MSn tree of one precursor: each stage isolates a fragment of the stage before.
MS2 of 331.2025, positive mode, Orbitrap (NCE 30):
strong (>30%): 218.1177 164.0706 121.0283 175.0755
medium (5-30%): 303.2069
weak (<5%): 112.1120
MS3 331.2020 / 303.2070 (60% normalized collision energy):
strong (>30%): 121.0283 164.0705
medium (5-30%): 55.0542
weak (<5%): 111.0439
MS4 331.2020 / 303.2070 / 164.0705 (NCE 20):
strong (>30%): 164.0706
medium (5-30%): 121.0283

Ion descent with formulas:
C19H27N2O3+, minus CO gives C18H27N2O2+, minus C9H17N gives C9H10NO2+
ADDUCT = [M+H]+
FORMULA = C19H26N2O3
SMILES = CC(C)CC1C(=O)NCCN1C(=O)c1ccc(OCC2CC2)cc1
